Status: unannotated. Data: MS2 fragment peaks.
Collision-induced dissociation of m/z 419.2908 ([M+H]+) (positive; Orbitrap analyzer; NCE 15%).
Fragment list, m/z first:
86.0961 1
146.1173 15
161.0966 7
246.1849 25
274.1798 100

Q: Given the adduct [M+H]+, what is the neutral mass? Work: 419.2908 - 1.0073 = 418.2835 Da.
Within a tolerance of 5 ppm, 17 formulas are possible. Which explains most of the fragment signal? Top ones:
C24H38N2O4 +0.9 ppm, 100%
C14H36F2N8O4 +1.8 ppm, 79%
C21H39FN2O5 -1.9 ppm, 15%
C19H39ClN6O2 +2.9 ppm, 15%
Scoring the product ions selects C24H38N2O4 (mass error +0.9 ppm, RDBE 7).
Proposed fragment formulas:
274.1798 C17H24NO2+, loss of C7H15NO2
246.1849 C16H24NO+, loss of C8H15NO3
161.0966 C11H13O+, loss of C13H26N2O3
146.1173 C7H16NO2+, loss of C17H23NO2
The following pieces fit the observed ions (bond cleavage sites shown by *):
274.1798 *C(=O)C(CC(C)C)NC(=O)c1ccc(C(C)(C)C)cc1
246.1849 *C(CC(C)C)NC(=O)c1ccc(C(C)(C)C)cc1
161.0966 *C(=O)c1ccc(C(C)(C)C)cc1
146.1173 *NC(CC(C)C)C(=O)OC
These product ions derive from COC(=O)C(CC(C)C)NC(=O)C(CC(C)C)NC(=O)c1ccc(C(C)(C)C)cc1, molecular formula C24H38N2O4.
